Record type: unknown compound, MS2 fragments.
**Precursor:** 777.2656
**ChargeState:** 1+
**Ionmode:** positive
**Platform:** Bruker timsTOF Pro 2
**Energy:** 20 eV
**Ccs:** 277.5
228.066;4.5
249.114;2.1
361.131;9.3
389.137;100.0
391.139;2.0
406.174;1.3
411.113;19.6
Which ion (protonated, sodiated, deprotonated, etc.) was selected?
[2M+H]+
Provide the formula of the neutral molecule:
C20H16N6O3
What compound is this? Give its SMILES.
Cc1ccc(C(=O)Nc2cccc(-n3cnnn3)c2)cc1NC(=O)c1ccco1
Any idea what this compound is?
N-(2-methyl-5-{[3-(1H-1,2,3,4-tetrazol-1-yl)phenyl]carbamoyl}phenyl)furan-2-carboxamide
